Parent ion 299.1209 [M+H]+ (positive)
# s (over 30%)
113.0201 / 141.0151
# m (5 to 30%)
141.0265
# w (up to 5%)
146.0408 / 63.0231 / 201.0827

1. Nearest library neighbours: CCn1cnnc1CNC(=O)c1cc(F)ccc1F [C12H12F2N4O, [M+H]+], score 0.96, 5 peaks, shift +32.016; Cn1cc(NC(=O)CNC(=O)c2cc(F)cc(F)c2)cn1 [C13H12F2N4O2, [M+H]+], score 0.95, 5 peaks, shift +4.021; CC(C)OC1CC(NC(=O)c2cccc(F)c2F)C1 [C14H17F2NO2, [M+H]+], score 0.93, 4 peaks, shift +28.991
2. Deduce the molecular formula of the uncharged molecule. C14H16F2N2O3
3. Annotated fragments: 141.0151 C7H3F2O+; 113.0201 C6H3F2+
4. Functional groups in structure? amide, methoxy, benzene ring, piperazine, aryl fluoride
5. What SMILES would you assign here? COCC(=O)N1CCN(C(=O)c2cc(F)cc(F)c2)CC1
6. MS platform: Bruker timsTOF Pro 2
7. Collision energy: 60 eV
8. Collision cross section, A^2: 169.2
